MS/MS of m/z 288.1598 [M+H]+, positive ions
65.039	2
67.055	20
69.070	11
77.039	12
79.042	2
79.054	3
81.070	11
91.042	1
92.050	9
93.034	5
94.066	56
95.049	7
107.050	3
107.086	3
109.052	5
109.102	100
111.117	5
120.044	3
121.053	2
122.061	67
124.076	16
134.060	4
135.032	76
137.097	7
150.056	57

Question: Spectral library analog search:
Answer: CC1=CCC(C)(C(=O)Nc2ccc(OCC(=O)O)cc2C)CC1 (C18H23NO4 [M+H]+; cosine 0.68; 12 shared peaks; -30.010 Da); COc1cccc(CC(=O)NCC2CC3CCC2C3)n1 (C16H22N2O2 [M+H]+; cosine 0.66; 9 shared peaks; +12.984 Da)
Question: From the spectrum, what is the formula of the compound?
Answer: C17H21NO3
Question: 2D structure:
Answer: COc1ccccc1N1C(=O)C2CCC(C)(C1=O)C2(C)C
Question: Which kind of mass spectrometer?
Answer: Bruker timsTOF Pro 2
Question: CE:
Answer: 40 eV
Question: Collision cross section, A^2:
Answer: 161.0
